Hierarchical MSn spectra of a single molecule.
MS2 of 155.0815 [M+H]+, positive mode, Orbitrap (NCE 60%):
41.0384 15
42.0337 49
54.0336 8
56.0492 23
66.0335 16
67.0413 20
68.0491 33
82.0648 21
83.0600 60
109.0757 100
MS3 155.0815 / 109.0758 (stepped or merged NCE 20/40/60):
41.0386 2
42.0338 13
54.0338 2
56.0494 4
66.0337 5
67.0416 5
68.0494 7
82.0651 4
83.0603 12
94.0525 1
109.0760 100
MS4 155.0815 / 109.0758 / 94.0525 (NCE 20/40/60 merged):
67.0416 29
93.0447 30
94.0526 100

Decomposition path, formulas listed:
C7H11N2O2+, minus CH2O2 gives C6H9N2+, minus CH3 gives C5H6N2+
Q: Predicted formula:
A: C7H10N2O2
Q: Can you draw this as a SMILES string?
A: Cc1ccnn1C(C)C(=O)O
Q: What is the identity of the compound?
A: 2-(5-methyl-1H-pyrazol-1-yl)propanoic acid
